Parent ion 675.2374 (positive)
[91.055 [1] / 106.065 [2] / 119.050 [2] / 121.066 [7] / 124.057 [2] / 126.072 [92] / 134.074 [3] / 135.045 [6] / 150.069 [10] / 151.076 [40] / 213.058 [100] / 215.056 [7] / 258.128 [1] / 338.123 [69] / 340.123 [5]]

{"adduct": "[2M+H]+", "formula": "C17H20FNO3S", "smiles": "COc1cc(C(C)Nc2ccc(C)cc2F)ccc1S(C)(=O)=O", "instrument": "Bruker timsTOF Pro 2", "collision_energy": "stepped 20/40/60 eV", "ccs": "246.7"}
